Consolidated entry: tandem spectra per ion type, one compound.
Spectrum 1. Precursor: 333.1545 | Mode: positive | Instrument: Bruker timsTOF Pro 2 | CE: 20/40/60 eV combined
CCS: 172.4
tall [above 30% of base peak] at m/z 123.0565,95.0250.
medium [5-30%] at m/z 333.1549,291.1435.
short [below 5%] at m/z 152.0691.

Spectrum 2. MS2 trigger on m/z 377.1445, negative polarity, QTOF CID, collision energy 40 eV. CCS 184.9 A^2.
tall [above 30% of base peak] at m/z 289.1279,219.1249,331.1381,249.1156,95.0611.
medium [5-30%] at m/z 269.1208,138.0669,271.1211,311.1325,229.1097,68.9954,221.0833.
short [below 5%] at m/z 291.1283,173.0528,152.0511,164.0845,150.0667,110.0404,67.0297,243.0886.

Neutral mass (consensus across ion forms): 332.1472 from 333.1545 as [M+H]+, 332.1463 from 377.1445 as [M+HCOO]-
1. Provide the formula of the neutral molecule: C14H19F3N4O2
2. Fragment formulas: from the [M+H]+ precursor, 291.1435 C12H18F3N4O+, 152.0691 C6H9F3N+
3. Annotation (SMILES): c1nn(CC)cc1C(=O)NC1CCC(C(F)(F)F)N(C(C)=O)C1
